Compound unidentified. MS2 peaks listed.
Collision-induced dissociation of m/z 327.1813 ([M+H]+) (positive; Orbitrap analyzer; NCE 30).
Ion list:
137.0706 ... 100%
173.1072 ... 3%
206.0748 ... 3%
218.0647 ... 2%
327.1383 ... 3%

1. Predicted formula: C18H22N4O2
2. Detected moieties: amide; lactam; benzene ring; pyrazole
3. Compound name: rac-3-ethyl-1-methyl-N-[(2R,3S)-6-oxo-2-phenylpiperidin-3-yl]-1H-pyrazole-4-carboxamide
4. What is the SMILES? CCc1nn(C)cc1C(=O)NC1CCC(=O)NC1c1ccccc1
